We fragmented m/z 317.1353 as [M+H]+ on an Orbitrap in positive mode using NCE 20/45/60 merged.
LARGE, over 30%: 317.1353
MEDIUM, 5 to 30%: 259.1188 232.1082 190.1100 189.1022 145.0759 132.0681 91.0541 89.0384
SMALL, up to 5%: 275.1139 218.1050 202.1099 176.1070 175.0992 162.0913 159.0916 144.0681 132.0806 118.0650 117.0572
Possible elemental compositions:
C14H24N2O2S2 (+0.3 ppm), C14H16N6O3 (-1.2 ppm), C10H20F3N4O2P (+1.3 ppm), C13H24Cl2F2N2 (-1.4 ppm), C8H22Cl2N8O (-4.2 ppm); 25 CHNOPSFCl formulas within 5 ppm
Determine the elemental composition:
C14H16N6O3
Major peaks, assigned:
190.1100 C11H14N2O+; 189.1022 C11H13N2O+; 89.0384 C7H5+
Do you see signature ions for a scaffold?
91.0541 = benzyl/tropylium
What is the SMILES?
Nc1nonc1C(=O)NN=Cc1ccc(N2CCOCC2)cc1
